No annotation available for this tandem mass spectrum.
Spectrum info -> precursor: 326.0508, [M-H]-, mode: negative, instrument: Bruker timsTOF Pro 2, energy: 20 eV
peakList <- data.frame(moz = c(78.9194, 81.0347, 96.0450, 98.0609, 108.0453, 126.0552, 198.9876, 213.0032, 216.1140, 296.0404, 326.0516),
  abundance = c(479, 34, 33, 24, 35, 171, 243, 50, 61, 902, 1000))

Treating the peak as [M-H]- leaves a neutral of 326.0508 + 1.0073 = 327.0581 Da.
Allowing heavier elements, C13H18BrN3O2 fits at -0.5 ppm (RDBE 6).
Key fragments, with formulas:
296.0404 C12H15BrN3O-, loss of formaldehyde (CH2O)
216.1140 C12H14N3O-, loss of CH3BrO
198.9876 C7H8BrN2-, loss of C6H9NO2
126.0552 C6H8NO2-, loss of C7H9BrN2
108.0453 C6H6NO-, loss of C7H11BrN2O
96.0450 C5H6NO-, loss of C8H11BrN2O
81.0347 C5H5O-, loss of C8H12BrN3O
78.9194 Br-, loss of C13H17N3O2; bromide
Structural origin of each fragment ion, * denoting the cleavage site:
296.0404 *CC1(NC(=O)c2nc(C(C)C)ncc2Br)CC1
216.1140 *CC1(NC(=O)c2nc(C(C)C)ncc2*)CC1
198.9876 *c1nc(C(C)C)ncc1Br
126.0552 *C(=O)NC1(CCO)CC1
The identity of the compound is CC(C)c1ncc(Br)c(C(=O)NC2(CCO)CC2)n1, formula C13H18BrN3O2.
